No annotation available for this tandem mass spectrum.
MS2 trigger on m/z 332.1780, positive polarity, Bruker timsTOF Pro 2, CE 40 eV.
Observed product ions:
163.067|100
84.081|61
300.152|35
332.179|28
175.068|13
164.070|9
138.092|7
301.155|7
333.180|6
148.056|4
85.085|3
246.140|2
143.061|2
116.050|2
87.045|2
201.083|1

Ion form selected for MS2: [M+H]+
Exact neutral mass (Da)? 331.1696
For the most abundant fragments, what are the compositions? 300.152 C17H19FN3O+, 163.067 C9H8FN2+, 84.081 C5H10N+
Annotate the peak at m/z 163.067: C9H8FN2+
Best-fit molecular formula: C18H22FN3O2
Any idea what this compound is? 1-{4-[(8-fluoroquinolin-4-yl)amino]piperidin-1-yl}-3-methoxypropan-1-one
Write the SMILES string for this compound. COCCC(=O)N1CCC(Nc2ccnc3c(F)cccc23)CC1
